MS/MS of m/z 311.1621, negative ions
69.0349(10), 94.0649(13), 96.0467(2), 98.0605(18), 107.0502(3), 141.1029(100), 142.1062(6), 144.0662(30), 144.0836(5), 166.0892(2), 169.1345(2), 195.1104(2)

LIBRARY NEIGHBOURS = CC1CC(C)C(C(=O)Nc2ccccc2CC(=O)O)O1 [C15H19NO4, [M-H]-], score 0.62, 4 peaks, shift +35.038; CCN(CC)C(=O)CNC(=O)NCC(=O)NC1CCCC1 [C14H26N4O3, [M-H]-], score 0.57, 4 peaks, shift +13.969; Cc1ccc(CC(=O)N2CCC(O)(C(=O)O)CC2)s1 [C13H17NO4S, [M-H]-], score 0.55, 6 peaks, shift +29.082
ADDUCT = [M-H]-
FORMULA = C15H24N2O5
FRAGMENTS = 144.0662 C6H10NO3-; 141.1029 C7H13N2O-; 98.0605 C5H8NO-; 94.0649 C6H8N-; 69.0349 C4H5O-
SMILES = C(NC(C)=O)(C(=O)N1CCC(O)(C(=O)O)CC1)C1CCCC1
NAME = 1-(2-cyclopentyl-2-acetamidoacetyl)-4-hydroxypiperidine-4-carboxylic acid
INSTRUMENT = Bruker timsTOF Pro 2
COLLISION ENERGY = 60 eV
CCS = 179.2
